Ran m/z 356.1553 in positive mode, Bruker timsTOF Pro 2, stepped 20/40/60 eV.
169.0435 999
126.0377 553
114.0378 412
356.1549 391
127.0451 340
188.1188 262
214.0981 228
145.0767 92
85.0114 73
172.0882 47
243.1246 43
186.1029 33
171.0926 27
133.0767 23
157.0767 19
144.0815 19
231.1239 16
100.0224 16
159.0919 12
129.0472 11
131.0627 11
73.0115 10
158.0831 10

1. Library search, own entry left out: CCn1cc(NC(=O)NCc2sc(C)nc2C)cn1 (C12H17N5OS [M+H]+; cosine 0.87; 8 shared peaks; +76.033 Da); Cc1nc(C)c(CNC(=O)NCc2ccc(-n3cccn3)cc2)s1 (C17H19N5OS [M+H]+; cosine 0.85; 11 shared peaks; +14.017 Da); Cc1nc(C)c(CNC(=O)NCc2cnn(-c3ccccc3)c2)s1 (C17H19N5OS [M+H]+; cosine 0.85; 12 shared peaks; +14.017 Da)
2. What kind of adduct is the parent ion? [M+H]+
3. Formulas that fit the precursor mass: C14H24ClF2N3O3 (+1.7 ppm), C18H21N5OS (+3.8 ppm), C15H25N5OS2 (-5.7 ppm), C12H24Cl2FN7 (+7.3 ppm), C18H24F2NO2P (-9.1 ppm); 58 CHNOPSFCl formulas within 10 ppm
4. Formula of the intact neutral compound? C18H21N5OS
5. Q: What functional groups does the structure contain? aniline nitrogen, nitrile, urea, benzene ring, piperazine, thiazole
6. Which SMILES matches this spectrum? c1(C)nc(C)sc1CNC(=O)N1CCN(c2ccccc2C#N)CC1
7. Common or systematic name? 4-(2-cyanophenyl)-N-[(2,4-dimethyl-1,3-thiazol-5-yl)methyl]piperazine-1-carboxamide
